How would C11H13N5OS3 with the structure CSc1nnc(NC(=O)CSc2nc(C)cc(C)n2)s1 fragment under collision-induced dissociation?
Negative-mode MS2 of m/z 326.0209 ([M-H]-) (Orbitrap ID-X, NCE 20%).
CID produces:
Large at m/z 221.0493, 252.0375.
Medium at m/z 57.9752, 145.9848, 147.0671, 162.9455, 326.0202.
Small at m/z 179.0278, 208.0251, 278.0167.
